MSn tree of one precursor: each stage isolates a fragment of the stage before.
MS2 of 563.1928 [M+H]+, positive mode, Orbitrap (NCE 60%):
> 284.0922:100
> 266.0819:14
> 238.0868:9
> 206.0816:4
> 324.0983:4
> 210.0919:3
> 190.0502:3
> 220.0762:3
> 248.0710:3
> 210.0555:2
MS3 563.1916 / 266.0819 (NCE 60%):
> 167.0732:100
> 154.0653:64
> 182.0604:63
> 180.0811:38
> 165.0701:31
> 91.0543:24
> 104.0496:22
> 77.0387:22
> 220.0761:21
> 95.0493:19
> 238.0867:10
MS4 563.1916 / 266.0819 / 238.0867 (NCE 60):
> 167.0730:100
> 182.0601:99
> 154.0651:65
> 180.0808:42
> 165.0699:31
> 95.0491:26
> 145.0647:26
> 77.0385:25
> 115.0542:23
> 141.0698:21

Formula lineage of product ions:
C32H27N4O6+, minus C16H15N3O3 gives C16H12NO3+, minus CO gives C15H12NO2+
- What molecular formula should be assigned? C32H26N4O6
- Structure, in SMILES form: COc1cc2nccc(Oc3ccc(NC(=O)c4cc5c(n(-c6ccccc6)c4=O)CCCC5=O)nc3)c2cc1OC
